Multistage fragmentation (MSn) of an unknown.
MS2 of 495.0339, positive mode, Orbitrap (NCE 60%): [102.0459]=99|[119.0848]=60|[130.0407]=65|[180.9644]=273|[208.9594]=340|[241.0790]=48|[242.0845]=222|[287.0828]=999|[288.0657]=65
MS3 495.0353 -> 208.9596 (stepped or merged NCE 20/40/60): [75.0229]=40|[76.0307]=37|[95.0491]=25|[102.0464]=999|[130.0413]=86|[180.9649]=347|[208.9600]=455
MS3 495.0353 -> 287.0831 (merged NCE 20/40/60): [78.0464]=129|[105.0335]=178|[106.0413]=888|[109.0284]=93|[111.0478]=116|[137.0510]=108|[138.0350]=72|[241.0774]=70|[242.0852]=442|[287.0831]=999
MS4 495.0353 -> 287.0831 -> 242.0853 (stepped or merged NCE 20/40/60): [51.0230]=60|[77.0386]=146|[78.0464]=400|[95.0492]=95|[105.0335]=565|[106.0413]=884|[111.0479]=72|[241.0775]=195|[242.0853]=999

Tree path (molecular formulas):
C24H17BrFN2O4+ -(C15H11FN2O3)-> C9H6BrO+
C24H17BrFN2O4+ -(C9H5BrO)-> C15H12FN2O3+ -(CHO2)-> C14H11FN2O+
ADDUCT	[M+H]+
FORMULA	C24H16BrFN2O4
SMILES	O=C(O)Cc1ccc2oc(-c3ccc(NC(=O)C=Cc4ccc(Br)cc4)c(F)c3)nc2c1
